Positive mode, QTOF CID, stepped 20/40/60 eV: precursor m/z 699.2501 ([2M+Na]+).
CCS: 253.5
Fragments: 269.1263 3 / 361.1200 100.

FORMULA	C16H22N2O4S
FRAGMENTS	269.1263 C14H18N2NaO2+
SMILES	COc1ccc(C2CCCN2C(=O)CN2CCCS2(=O)=O)cc1
